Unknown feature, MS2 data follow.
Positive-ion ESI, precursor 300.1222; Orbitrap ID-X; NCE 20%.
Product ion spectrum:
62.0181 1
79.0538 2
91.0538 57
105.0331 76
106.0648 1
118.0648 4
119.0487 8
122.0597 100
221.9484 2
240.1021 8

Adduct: [M+H]+. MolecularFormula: C17H17NO4. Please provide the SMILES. c1cccc(C(NC(=O)c2ccccc2)C(O)C(=O)OC)c1.
